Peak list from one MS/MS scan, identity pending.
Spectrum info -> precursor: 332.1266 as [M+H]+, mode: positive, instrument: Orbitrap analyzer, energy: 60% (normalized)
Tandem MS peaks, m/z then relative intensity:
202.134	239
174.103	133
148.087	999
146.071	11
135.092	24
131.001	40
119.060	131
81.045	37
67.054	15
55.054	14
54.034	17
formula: C16H18ClN5O
smiles: Clc1cnc(OC2CCN(c3ccnc(C4CC4)n3)CC2)nc1
